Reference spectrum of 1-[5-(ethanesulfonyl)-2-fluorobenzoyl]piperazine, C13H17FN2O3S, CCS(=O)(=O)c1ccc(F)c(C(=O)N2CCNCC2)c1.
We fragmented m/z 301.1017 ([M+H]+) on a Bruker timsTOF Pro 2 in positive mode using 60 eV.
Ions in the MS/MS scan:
94.0227 559 C6H3F+
122.0174 999 C7H6S+
165.0593 35
186.9874 109 C7H4FO3S+
